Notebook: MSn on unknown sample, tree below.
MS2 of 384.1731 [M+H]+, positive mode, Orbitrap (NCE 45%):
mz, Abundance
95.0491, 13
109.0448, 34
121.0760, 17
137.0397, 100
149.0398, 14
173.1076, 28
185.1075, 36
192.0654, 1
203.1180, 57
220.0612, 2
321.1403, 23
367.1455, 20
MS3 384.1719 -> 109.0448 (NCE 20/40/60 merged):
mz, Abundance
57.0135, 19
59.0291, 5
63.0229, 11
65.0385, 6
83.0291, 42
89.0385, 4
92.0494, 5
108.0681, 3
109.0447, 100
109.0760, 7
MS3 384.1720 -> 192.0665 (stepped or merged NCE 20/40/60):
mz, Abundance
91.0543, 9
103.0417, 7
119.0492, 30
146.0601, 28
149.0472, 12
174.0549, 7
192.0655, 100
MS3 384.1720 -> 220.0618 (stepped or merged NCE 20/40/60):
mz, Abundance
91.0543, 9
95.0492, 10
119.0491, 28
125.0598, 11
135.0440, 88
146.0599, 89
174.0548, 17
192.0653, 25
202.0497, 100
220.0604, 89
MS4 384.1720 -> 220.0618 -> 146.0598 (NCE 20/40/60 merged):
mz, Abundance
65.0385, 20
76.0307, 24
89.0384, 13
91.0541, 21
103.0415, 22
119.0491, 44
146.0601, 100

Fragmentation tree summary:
C21H23FN3O3+ -(C14H17N3O3)-> C7H6F+
C21H23FN3O3+ -(C7H15FNO2)-> C14H8N2O+ -(C5N)-> C9H8NO+
Composition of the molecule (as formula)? C21H22FN3O3
Compound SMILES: NC(=O)C1CCN(c2ccccc2NC(=O)C2Cc3cc(F)ccc3O2)CC1
